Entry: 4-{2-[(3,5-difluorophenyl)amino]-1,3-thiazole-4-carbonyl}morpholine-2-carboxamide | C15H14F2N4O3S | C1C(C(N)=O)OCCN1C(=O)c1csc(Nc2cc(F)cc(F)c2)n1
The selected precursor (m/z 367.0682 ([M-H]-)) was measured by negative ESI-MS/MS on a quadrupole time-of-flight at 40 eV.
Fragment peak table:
153.027 : 1.00; 169.988 : 0.30; 177.027 : 0.21; 211.014 : 0.70 C9H5F2N2S-; 236.010 : 0.15 C10H4F2N3S-; 254.020 : 0.19; 280.036 : 0.15 C12H8F2N3OS-; 367.068 : 0.10 C15H13F2N4O3S-
Ion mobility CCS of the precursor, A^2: 179.2
